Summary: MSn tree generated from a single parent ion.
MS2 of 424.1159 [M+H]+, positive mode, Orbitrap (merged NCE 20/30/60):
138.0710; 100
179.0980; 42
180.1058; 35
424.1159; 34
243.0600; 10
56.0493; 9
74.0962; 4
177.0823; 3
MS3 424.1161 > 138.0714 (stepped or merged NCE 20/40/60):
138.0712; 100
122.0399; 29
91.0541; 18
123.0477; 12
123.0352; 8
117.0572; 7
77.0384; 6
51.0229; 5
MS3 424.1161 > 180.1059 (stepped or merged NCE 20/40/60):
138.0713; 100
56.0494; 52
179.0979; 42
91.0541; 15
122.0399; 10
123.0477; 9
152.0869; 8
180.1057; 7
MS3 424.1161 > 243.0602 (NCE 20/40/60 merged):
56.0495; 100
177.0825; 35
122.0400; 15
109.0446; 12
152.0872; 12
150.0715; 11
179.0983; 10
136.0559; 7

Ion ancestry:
C19H23FN3O3S2+ -(C11H14N2O3S2)-> C8H9FN+
Formula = C19H22FN3O3S2
Smiles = CC(=O)N1CCc2sc(S(=O)(=O)N3CCN(c4ccccc4F)CC3)cc2C1
Name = 1-(2-{[4-(2-FLUOROPHENYL)PIPERAZIN-1-YL]SULFONYL}-4H,5H,6H,7H-THIENO[3,2-C]PYRIDIN-5-YL)ETHAN-1-ONE
